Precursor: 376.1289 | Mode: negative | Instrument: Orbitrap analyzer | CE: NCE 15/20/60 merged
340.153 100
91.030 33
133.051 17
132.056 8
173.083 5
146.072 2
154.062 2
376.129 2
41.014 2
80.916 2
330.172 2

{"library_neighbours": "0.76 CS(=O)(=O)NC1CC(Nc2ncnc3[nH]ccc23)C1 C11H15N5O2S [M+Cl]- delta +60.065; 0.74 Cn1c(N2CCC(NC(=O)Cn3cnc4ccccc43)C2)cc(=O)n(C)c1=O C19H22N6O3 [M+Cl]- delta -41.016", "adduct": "[M+Cl]-", "neutral_mass": "341.1600", "candidate_formulas": "C8H20F5N7O2 (-1.1 ppm), C16H19N7O2 (-1.5 ppm), C18H22F3NO2 (-2.2 ppm), C15H23N3O6 (+2.4 ppm), C11H22F3N7S (-4.3 ppm); 24 CHNOPSFCl formulas within 5 ppm", "formula": "C16H19N7O2", "fragments": "340.153 C16H18N7O2-; 173.083 C9H9N4-; 133.051 C6H5N4-; 132.056 C7H6N3-; 91.030 C5H3N2-", "smiles": "c12cccn1ncnc2NC1CCN(c2cc(=O)n(C)c(=O)n2C)C1"}
